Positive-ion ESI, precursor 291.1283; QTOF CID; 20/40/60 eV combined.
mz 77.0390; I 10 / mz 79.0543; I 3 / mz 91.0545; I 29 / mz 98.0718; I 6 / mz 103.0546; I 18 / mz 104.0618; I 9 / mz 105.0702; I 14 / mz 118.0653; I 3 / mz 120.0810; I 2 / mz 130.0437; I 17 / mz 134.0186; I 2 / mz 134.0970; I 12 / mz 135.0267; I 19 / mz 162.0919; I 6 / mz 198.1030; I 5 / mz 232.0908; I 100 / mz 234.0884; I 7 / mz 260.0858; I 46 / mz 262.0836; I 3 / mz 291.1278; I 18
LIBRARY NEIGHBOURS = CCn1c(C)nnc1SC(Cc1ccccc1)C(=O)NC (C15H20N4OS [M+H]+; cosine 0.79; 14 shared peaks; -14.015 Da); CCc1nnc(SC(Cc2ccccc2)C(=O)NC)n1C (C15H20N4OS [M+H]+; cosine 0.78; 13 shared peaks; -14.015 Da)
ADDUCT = [M+H]+
CANDIDATE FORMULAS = C9H21F2N2O4P (+1.1 ppm), C14H18N4OS (+3.1 ppm), C15H19N2O2P (+9.0 ppm), C6H17ClF2N8O (+9.8 ppm); 29 CHNOPSFCl formulas within 10 ppm
FORMULA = C14H18N4OS
FRAGMENTS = 260.0858 C13H14N3OS+; 232.0908 C12H14N3S+; 135.0267 C8H7S+; 103.0546 C8H7+; 91.0545 C7H7+
GROUPS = amide; thioether; benzene ring
SMILES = CCc1nnc(SC(Cc2ccccc2)C(=O)NC)[nH]1
